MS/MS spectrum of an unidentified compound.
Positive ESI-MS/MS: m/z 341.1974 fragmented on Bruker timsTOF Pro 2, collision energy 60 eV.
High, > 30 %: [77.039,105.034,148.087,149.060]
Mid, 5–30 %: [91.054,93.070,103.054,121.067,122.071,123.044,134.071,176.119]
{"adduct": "[M+H]+", "formula": "C19H24N4O2", "rdbe": "10", "groups": "secondary amine; aniline nitrogen; benzene ring; piperidine", "name": "N-[(2,3-dihydro-1,4-benzodioxin-5-yl)methyl]-1-(6-methylpyridazin-3-yl)piperidin-3-amine", "smiles": "Cc1ccc(N2CCCC(NCc3cccc4c3OCCO4)C2)nn1"}
